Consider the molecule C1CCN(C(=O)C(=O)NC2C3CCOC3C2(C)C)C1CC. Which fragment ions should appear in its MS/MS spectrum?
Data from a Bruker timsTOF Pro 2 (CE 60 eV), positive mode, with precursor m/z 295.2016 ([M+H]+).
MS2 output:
77.039|0.41 79.055|0.40 81.071|0.20 83.050|0.16 83.087|0.15 91.055|1.00 95.086|0.22 97.065|0.11 98.097|0.57 105.070|0.25
106.065|0.10 126.092|0.24
